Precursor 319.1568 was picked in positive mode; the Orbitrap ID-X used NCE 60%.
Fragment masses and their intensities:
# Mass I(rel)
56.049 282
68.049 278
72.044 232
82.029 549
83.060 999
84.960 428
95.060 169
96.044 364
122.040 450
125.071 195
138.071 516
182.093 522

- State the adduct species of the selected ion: [M+H]+
- What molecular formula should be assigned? C16H19FN4O2
- Putative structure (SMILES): Cn1c(N2CCN(c3ccccc3F)CC2)cc(=O)n(C)c1=O
